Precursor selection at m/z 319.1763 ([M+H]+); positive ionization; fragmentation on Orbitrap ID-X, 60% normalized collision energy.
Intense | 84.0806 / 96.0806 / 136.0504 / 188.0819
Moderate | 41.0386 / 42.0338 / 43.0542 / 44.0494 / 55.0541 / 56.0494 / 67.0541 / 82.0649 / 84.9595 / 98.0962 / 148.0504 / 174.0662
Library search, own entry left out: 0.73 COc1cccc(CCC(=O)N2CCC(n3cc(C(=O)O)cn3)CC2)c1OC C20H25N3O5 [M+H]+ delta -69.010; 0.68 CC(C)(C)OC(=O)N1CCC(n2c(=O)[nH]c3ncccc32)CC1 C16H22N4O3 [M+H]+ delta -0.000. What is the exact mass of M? 318.1692. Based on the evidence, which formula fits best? C16H22N4O3. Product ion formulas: 188.0819 C10H10N3O+; 148.0504 C7H6N3O+; 136.0504 C6H6N3O+; 96.0806 C6H10N+; 84.0806 C5H10N+; 82.0649 C5H8N+; 43.0542 C3H7+; 41.0386 C3H5+. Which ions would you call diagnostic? 84.0806 = tetrahydropyridinium (piperidine type). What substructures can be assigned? amide, pyridine, piperidine, imidazole. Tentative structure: n1cccc2[nH]c(=O)n(C3CCN(C(=O)COCCC)CC3)c12.
